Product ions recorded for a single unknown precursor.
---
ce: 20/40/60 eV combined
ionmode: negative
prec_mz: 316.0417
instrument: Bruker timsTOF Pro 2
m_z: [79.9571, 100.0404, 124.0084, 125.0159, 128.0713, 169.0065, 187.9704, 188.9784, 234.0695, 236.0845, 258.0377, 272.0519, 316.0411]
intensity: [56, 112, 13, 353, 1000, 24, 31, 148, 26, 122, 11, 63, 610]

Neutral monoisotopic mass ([M-H]-): 316.0417 + 1.0073 = 317.0490 Da
Formula: C13H16ClNO4S, +0.4 ppm, RDBE 6 (one of 70 candidates at 10 ppm).
MS2 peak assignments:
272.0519 C12H15ClNO2S-, loss of carbon dioxide (CO2)
188.9784 C7H6ClO2S-, loss of C6H9NO2
128.0713 C6H10NO2-, loss of C7H5ClO2S
125.0159 C7H6Cl-, loss of C6H9NO4S
100.0404 C4H6NO2-, loss of C9H9ClO2S
Cleaved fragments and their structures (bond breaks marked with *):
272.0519 *CN(C1CCC1)S(=O)(=O)Cc1ccccc1Cl
188.9784 *S(=O)(=O)Cc1ccccc1Cl
128.0713 *N(CC(=O)O)C1CCC1
125.0159 *Cc1ccccc1Cl
Formula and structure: C13H16ClNO4S; C(c1ccccc1Cl)S(=O)(=O)N(CC(=O)O)C1CCC1
